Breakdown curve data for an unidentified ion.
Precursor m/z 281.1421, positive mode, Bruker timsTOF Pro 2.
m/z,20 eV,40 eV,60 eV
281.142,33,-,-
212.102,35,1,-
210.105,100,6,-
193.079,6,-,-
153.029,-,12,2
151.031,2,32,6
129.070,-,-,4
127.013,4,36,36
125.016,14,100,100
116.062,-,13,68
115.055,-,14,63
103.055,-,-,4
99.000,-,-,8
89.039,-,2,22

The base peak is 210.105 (C12H17ClN+) when the collision energy is low and 125.016 (C7H6Cl+) when it is high.
ADDUCT	[M+H]+
FRAGMENTS	210.105 C12H17ClN+; 151.031 C9H8Cl+; 125.016 C7H6Cl+; 116.062 C9H8+; 115.055 C9H7+; 89.039 C7H5+
FORMULA	C15H21ClN2O
SMILES	CC(N)C(=O)N1CCCCCC1c1ccc(Cl)cc1
